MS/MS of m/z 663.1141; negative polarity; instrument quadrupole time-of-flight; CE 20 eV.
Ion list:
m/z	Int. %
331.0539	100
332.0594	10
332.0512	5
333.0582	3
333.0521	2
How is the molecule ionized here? [2M-H]-
Neutral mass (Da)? 332.0598
Proposed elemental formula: C13H17ClN2O4S
Number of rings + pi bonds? 6
